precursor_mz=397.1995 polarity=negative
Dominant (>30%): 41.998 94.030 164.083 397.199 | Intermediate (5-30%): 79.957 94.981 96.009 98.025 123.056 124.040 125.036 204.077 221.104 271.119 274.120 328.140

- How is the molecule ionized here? [M-H]-
- Formula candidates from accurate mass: C20H26N6O3 (+0.3 ppm), C17H27FN6O4 (-2.5 ppm), C19H39ClO2S2 (-3.1 ppm), C15H26F4N6O2 (+3.6 ppm); 39 CHNOPSFCl formulas within 5 ppm
- What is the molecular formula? C20H26N6O3
- Fragmentation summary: 274.120 C14H16N3O3-, 221.104 C10H13N4O2-, 204.077 C10H10N3O2-, 164.083 C8H10N3O-, 98.025 C4H4NO2-, 96.009 C4H2NO2-, 94.030 C5H4NO-, 41.998 CNO-
- Any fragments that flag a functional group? 41.998 = cyanate
- Which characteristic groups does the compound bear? amide; lactam; pyridine; morpholine; imidazole
- SMILES: CN1C(=O)CC(C(=O)NCc2cccnc2N2CCOCC2)C1c1nccn1C
- Instrument: Orbitrap ID-X, MSn scans merged into one pseudo-MS2
- Energy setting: NCE 20/40/45/60 merged
